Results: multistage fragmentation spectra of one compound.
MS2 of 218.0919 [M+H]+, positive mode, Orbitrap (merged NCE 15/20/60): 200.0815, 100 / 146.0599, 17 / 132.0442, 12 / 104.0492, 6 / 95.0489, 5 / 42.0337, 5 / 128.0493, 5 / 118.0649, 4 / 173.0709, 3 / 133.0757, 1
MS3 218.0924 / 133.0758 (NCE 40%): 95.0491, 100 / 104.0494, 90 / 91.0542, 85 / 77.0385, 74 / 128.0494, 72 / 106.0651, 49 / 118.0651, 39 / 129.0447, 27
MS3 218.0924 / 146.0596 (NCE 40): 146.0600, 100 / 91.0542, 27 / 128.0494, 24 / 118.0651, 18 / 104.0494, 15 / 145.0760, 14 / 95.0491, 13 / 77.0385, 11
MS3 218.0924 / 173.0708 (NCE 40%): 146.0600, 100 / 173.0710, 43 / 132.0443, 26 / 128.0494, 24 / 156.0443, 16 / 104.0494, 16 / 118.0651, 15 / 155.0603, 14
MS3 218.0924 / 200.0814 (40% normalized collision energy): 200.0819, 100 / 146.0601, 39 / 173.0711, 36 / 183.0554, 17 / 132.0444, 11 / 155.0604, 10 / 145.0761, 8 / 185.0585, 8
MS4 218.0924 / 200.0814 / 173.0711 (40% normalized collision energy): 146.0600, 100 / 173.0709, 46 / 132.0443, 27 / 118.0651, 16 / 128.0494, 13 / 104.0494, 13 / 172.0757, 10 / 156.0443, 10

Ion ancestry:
C11H12N3O2+, minus CH3NO gives C10H9N2O+
C11H12N3O2+, minus H2O gives C11H10N3O+, minus CHN gives C10H9N2O+
1. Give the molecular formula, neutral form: C11H11N3O2
2. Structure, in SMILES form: c1c(Nc2ccccc2)c(C(=O)O)nn1C
